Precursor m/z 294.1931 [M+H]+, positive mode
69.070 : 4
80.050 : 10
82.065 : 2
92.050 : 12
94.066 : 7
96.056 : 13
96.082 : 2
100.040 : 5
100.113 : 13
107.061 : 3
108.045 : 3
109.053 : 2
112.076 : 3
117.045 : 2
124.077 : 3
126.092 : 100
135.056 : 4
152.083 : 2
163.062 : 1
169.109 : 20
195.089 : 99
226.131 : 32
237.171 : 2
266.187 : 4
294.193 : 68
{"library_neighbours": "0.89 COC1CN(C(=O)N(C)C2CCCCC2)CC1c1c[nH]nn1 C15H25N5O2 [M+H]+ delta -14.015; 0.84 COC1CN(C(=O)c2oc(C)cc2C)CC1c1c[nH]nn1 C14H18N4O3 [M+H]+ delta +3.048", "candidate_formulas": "C14H23N5O2 (+2.2 ppm), C9H24ClN9 (+5.1 ppm), C13H27NO6 (+6.8 ppm), C11H27N5O2S (-9.3 ppm); 8 CHNOPSFCl formulas within 10 ppm", "formula": "C14H23N5O2", "precursor_ion": "C14H24N5O2+", "fragments": "226.131 C9H16N5O2+; 195.089 C8H11N4O2+; 169.109 C7H13N4O+; 126.092 C7H12NO+; 100.113 C6H14N+; 96.056 C4H6N3+; 92.050 C6H6N+; 80.050 C5H6N+", "groups": "methoxy, urea, pyrrolidine", "smiles": "COC1CN(C(=O)N(C)C2CCCC2)CC1c1c[nH]nn1", "instrument": "Bruker timsTOF Pro 2", "collision_energy": "20/40/60 eV combined", "ccs": "169.8"}
